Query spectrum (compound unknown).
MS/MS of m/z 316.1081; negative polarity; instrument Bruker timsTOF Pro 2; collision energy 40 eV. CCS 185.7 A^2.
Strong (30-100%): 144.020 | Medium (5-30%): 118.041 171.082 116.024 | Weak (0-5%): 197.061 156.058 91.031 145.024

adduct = [M-H]-
neutral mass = 317.1164
fragments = 171.082 C12H11O-, 144.020 C7H2N3O-, 118.041 C6H4N3-
formula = C19H15N3O2
rdbe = 14
smiles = CCc1ccc(-c2ccc(C(=O)Nc3ccc(C#N)cn3)o2)cc1
